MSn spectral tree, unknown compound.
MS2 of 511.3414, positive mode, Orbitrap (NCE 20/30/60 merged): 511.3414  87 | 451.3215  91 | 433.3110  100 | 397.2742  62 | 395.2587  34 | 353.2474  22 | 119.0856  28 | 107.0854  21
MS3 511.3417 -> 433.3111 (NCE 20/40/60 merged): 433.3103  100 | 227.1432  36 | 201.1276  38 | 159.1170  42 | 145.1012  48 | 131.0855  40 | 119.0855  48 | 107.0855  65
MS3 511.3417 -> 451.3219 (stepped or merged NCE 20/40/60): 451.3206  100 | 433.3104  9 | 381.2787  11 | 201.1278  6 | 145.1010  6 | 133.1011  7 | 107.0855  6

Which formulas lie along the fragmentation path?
C30H48NaO5+ -(H7NaO3)-> C30H41O2+
C30H48NaO5+ -(H5NaO2)-> C30H43O3+
Which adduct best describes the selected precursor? [M+Na]+
Based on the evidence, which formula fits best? C30H48O5
Library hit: alisol F
Report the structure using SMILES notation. CC1CC(C(O)C(C)(C)O)OC2CC3(C)C(=C12)CC(O)C1C2(C)CCC(=O)C(C)(C)C2CCC13C
